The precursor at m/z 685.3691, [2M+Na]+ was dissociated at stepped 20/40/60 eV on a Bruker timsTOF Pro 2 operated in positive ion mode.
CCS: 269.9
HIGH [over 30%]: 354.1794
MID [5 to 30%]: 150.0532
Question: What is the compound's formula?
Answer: C18H25N3O3
Question: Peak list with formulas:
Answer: 354.1794 C18H25N3NaO3+, 150.0532 C6H9NNaO2+
Question: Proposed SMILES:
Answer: Cc1cccc(N2CCN(C(=O)CN3CCCC3C(=O)O)CC2)c1
